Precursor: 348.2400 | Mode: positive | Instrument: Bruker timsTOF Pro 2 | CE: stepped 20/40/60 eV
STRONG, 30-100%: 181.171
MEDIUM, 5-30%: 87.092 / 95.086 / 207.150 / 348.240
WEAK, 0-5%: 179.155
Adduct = [M+H]+
Formula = C18H29N5O2
Smiles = Cc1noc(CCCNC(=O)N2CCN(C3CC4CCC3C4)CC2)n1
